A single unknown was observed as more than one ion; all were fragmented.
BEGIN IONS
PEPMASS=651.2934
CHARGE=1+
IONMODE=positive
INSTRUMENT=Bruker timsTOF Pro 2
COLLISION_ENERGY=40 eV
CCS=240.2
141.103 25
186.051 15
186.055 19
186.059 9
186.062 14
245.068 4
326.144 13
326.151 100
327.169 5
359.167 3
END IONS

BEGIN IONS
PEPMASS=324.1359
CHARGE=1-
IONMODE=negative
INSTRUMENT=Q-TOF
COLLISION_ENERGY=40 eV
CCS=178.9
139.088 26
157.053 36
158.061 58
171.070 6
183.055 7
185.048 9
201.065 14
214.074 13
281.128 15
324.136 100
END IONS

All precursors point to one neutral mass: 325.1431 from 651.2934 as [2M+H]+, 325.1432 from 324.1359 as [M-H]-.
Formula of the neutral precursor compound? C18H19N3O3. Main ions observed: from the [2M+H]+ precursor, 326.151 C18H20N3O3+, 186.055 C11H8NO2+, 141.103 C7H13N2O+. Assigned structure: Cc1cccc2c(O)c(C(=O)N3CCCC4C(=O)NCC43)cnc12.
